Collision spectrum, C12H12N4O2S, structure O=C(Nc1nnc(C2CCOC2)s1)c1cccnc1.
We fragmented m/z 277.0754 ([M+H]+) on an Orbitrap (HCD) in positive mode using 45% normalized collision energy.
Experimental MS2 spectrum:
Major at m/z 80.0494 [C5H6N+] 106.0287 [C6H4NO+].
Moderate at m/z 78.0337 [C5H4N+] 79.0416 [C5H5N+] 93.0447 [C5H5N2+] 96.0443 121.0396 [C6H5N2O+] 148.0506 165.0118 [C7H5N2OS+] 277.0760 [C12H13N4O2S+].
Minor at m/z 68.0494 113.0709.
